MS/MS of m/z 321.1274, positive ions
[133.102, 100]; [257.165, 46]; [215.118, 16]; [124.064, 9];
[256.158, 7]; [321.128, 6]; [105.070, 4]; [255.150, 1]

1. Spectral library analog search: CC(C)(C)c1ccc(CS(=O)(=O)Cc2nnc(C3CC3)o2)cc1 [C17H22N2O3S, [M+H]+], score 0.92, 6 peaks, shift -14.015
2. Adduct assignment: [M+H]+
3. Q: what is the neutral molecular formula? C16H20N2O3S
4. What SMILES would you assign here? O=S(=O)(Cc1ccc(C(C)C)cc1)Cc1nnc(C2CC2)o1
5. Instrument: Bruker timsTOF Pro 2
6. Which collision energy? 20 eV
7. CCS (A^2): 171.1
